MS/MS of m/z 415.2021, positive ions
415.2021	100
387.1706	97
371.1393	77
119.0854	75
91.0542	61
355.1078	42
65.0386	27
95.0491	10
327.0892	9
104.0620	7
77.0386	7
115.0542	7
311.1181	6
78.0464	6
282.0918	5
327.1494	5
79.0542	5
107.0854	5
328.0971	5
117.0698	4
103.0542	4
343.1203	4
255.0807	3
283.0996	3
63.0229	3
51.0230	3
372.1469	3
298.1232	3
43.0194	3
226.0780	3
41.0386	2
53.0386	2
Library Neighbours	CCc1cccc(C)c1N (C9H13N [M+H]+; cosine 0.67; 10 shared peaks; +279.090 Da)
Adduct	[M]+
Formula	C26H27N2O3+
Fragments	387.1706 C24H23N2O3+; 371.1393 C23H19N2O3+; 91.0542 C7H7+
Smiles	CCOC(=O)c1ccccc1-c1c2ccc(=[N+](C)C)cc-2oc2cc(N(C)C)ccc12
Name	tetramethylrhodamine ethyl ester(1+)
Instrument	Orbitrap ID-X, MSn scans merged into one pseudo-MS2
Collision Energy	stepped or merged NCE 20/40/45/60
